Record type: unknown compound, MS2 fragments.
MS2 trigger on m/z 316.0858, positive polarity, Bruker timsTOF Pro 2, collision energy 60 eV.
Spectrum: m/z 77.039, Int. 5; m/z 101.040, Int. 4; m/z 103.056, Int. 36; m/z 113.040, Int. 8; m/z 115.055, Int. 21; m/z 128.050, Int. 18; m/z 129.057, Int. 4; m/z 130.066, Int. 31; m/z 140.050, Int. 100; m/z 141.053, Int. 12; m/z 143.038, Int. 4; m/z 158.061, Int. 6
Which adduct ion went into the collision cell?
[M+H]+
Assignment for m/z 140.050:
C10H6N+
Key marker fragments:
77.039 = phenyl
Neutral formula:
C16H14ClN3O2
Structure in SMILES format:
Cc1nn(Cc2cc(C(=O)O)c3ccccc3n2)c(C)c1Cl
